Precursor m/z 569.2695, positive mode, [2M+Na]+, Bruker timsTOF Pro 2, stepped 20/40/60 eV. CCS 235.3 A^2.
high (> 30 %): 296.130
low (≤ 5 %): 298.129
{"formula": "C13H23NO3S"}
